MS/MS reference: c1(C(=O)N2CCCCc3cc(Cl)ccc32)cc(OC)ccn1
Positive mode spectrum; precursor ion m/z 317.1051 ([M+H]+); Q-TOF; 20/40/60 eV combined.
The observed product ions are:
mz = [78.034,93.021,108.045,126.055,136.040,317.107]
intensity = [2.9,11.3,100.0,3.8,7.7,82.3]
